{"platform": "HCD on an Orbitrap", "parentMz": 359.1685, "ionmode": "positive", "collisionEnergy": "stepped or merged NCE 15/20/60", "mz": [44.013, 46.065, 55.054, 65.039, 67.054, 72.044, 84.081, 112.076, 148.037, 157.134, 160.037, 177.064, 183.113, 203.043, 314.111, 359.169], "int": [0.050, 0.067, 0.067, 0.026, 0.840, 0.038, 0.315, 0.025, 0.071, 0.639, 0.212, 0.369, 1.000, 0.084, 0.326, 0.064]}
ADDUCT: [M+H]+
FORMULA: C16H21F3N4O2
RDBE: 7
GROUPS: amide, urea, pyridine, trifluoromethyl
SMILES: CCNC(=O)C1(CNC(=O)NCc2cnccc2C(F)(F)F)CCC1
